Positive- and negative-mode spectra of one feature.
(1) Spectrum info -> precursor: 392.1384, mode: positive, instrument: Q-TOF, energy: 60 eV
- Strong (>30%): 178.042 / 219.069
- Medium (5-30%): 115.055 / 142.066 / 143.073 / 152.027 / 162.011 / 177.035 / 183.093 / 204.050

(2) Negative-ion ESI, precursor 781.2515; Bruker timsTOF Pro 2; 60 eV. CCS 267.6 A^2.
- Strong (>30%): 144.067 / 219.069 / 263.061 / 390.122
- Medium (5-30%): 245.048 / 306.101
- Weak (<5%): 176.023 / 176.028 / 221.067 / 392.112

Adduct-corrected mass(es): 391.1311 from 392.1384 as [M+H]+; 391.1294 from 781.2515 as [2M-H]-.
Top-ranked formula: C19H22ClN3O4
Write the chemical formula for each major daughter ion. from the [2M-H]- precursor, 390.122 C19H21ClN3O4-, 306.101 C15H17ClN3O2-, 219.069 C12H12ClN2-, 176.028 C10H7ClN-, 144.067 C6H10NO3-
Tentative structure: Cc1nn(-c2ccc(Cl)cc2)c(C)c1CC(=O)N1CCOC(CC(=O)O)C1
